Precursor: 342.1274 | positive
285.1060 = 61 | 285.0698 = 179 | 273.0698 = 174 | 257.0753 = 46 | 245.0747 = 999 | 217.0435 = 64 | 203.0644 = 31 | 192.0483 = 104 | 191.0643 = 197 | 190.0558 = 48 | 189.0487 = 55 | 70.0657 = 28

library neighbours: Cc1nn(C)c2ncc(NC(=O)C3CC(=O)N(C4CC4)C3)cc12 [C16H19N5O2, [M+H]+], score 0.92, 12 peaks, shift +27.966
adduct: [M+H]+
formula: C18H19N3O2S
precursor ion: C18H20N3O2S+
fragments: 285.0698 C15H13N2O2S+; 273.0698 C14H13N2O2S+; 245.0747 C13H13N2OS+; 217.0435 C11H9N2OS+; 191.0643 C10H11N2S+
diagnostic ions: 70.0657 = pyrrolinium (proline/pyrrolidine immonium)
smiles: Cc1csc(-c2ccc(NC(=O)C3CC(=O)N(C4CC4)C3)cc2)n1
instrument: Bruker timsTOF Pro 2
collision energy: 40 eV
ccs: 190.6
